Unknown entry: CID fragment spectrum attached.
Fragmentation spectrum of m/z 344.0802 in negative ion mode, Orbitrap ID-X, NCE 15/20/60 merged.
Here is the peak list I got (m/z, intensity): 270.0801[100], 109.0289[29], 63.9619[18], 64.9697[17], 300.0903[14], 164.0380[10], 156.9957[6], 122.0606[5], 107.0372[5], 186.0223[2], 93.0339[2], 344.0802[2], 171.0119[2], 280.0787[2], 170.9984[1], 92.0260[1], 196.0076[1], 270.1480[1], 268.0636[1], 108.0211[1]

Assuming [M-H]-, what neutral mass results? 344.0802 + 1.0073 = 345.0875 Da.
The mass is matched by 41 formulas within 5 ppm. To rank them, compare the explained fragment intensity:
C14H19NO7S -2.2 ppm, 98%
C11H19F3N3O2PS -3.7 ppm, 94%
C9H20ClN5O5S +0.3 ppm, 92%
C13H17FN3O5P -4.4 ppm, 83%
The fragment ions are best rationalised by C14H19NO7S (delta -2.2 ppm, RDBE 6).
Annotated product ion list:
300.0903 C13H18NO5S-, loss of carbon dioxide (CO2)
270.0801 C12H16NO4S-, loss of C2H2O3
164.0380 C5H10NO3S-, loss of C9H8O4
64.9697 HO2S-, loss of C14H17NO5
63.9619 O2S-, loss of C14H18NO5
Fragment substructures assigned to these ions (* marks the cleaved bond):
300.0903 *c1cc(S(=O)(=O)NC2CCCOC2)cc(OC)c1OC
164.0380 *S(=O)(=O)NC1CCCOC1
The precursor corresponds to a C14H19NO7S species with structure COc1cc(S(=O)(=O)NC2CCCOC2)cc(C(=O)O)c1OC.
Alternative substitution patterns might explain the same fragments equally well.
